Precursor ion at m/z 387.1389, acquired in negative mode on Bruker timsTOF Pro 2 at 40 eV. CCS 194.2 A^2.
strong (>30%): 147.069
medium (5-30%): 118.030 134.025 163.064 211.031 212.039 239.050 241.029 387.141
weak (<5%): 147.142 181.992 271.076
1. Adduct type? [M-H]-
2. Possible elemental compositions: C20H24N2O4S (+1.3 ppm), C15H19F3N6O3 (-2.3 ppm), C24H16N6 (+6.5 ppm); 126 CHNOPSFCl formulas within 10 ppm
3. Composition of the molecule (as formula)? C20H24N2O4S
4. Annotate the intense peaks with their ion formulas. 239.050 C10H11N2O3S-; 212.039 C9H10NO3S-; 147.069 C9H9NO-; 118.030 C7H4NO-
5. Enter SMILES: CCC(=O)Nc1ccc(S(=O)(=O)N(CCO)C2CCc3ccccc32)cc1
